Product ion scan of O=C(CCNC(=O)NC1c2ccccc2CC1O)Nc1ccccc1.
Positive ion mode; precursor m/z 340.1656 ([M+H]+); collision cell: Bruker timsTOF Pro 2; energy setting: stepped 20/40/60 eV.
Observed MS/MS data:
- High (above 30% of base peak): 94.066 115.052 133.066 165.103 191.082 247.109
- Mid (5-30%): 77.040 103.055 105.071 118.066 132.082 148.077 150.093 186.092 203.119 208.109 229.098 322.156
- Low (below 5%): 79.055 174.093
